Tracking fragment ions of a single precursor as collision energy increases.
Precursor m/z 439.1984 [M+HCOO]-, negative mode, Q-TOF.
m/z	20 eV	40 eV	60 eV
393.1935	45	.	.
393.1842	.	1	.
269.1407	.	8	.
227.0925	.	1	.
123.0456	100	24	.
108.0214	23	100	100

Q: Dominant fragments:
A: 393.1935 C22H25N4O3-; 123.0456 C7H7O2-
Q: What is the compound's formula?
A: C22H26N4O3
Q: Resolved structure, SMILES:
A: COc1ccc(OCCNC(=O)c2cc(C3CC3)nc3c2cnn3C(C)C)cc1
